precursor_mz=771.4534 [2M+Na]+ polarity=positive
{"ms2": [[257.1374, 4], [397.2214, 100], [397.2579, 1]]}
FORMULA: C20H30N4O3
PRECURSOR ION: C40H60N8NaO6+
FRAGMENTS: 397.2214 C20H30N4NaO3+, 257.1374 C12H18N4NaO+
SMILES: O=C(CC1(O)CCCCC1)N1CCOC(c2ccnc(N3CCCC3)n2)C1
INSTRUMENT: Bruker timsTOF Pro 2
COLLISION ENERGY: stepped 20/40/60 eV
CCS: 274.9
